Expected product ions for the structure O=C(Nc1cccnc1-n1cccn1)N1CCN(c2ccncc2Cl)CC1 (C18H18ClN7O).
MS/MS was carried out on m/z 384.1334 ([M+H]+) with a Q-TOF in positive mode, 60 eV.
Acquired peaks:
91.0295 27 (C5H3N2+), 104.0499 45 (C7H6N+), 117.0578 33 (C8H7N+)
119.0245 35 (C6H3N2O+), 131.0609 70 (C8H7N2+), 155.0376 60 (C7H8ClN2+)
187.0621 100 (C9H7N4O+), 198.0800 36 (C9H13ClN3+)
